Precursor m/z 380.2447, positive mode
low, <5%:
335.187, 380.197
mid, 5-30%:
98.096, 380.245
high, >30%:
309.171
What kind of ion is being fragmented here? [M+H]+. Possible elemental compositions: C14H31ClFN9 (-0.2 ppm), C22H29N5O (+0.6 ppm), C18H34FNO6 (+1.1 ppm), C22H37NS2 (+1.8 ppm), C18H37NO5S (-4.8 ppm); 14 CHNOPSFCl formulas within 5 ppm. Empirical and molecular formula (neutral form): C22H29N5O. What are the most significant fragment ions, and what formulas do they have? 335.187 C20H23N4O+; 309.171 C18H21N4O+; 98.096 C6H12N+. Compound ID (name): 1-[2-(4-BUTOXYPHENYL)PYRAZOLO[1,5-A]PYRAZIN-4-YL]-4-ETHYLPIPERAZINE. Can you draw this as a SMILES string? CCCCOc1ccc(-c2cc3c(N4CCN(CC)CC4)nccn3n2)cc1. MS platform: Orbitrap ID-X. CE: 30% (normalized).
